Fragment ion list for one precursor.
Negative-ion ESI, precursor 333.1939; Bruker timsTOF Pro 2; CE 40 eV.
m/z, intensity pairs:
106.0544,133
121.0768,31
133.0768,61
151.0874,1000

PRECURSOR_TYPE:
[M-H]-
What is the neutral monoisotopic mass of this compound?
334.2005
Looking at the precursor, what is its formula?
C17H25N4O3-
Give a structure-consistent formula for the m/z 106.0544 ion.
C6H6N2-
Single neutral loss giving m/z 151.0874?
C9H14N2O2
Best-fit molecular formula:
C17H26N4O3
What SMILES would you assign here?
O=C(NCC1CCCOC1c1cn[nH]c1)N1CCC2CCC(O)C21
